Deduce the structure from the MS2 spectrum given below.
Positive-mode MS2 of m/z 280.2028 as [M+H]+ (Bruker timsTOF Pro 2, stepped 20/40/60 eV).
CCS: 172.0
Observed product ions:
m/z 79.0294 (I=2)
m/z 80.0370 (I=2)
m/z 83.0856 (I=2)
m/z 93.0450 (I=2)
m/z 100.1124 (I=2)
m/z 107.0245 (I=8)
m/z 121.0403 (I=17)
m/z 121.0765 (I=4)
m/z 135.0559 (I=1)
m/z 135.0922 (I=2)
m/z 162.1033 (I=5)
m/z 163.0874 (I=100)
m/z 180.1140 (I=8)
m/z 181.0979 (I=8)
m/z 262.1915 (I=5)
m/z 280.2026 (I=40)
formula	C15H25N3O2
name	N-(1-hydroxy-4-methylpentan-3-yl)-6-methyl-5H,6H,7H,8H-imidazo[1,2-a]pyridine-2-carboxamide
smiles	CC1CCc2nc(C(=O)NC(CCO)C(C)C)cn2C1
